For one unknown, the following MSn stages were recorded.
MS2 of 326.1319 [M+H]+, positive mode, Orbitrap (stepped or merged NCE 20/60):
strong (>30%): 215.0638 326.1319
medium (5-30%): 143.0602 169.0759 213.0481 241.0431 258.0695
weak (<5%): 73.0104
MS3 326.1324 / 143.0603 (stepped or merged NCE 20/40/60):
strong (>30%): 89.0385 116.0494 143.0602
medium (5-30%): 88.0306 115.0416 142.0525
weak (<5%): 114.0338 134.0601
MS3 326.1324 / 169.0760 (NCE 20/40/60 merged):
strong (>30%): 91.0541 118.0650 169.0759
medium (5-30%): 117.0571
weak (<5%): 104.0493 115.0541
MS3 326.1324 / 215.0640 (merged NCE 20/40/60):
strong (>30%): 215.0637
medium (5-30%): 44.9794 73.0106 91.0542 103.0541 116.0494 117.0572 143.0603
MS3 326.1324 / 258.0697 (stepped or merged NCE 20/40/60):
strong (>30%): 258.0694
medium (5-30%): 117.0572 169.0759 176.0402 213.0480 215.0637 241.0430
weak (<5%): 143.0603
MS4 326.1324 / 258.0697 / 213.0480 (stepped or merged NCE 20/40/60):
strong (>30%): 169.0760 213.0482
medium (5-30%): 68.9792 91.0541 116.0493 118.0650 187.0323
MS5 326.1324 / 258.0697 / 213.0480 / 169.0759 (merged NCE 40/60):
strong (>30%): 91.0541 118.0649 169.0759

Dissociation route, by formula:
C18H20N3OS+, minus C6H9NO gives C12H11N2S+
C18H20N3OS+, minus C5H8 gives C13H12N3OS+, minus CH3NO gives C12H9N2S+, minus CS gives C11H9N2+
Question: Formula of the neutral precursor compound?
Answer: C18H19N3OS
Question: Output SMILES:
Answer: Cc1c(C(=O)NC2CCCC2)sc2nc(-c3ccccc3)cn12
Question: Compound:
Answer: N-cyclopentyl-3-methyl-6-phenylimidazo[2,1-b][1,3]thiazole-2-carboxamide
